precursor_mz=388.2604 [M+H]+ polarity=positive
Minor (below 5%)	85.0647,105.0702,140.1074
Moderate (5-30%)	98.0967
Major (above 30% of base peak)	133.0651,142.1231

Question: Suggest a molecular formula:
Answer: C22H33N3O3
Question: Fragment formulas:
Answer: 142.1231 C8H16NO+; 133.0651 C9H9O+; 98.0967 C6H12N+
Question: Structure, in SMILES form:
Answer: CCN(CC(=O)N1CCN(Cc2ccc3c(c2)CCO3)CC1)CC1CCCO1
Question: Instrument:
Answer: Bruker timsTOF Pro 2
Question: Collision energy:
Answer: 40 eV
Question: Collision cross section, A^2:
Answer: 206.3
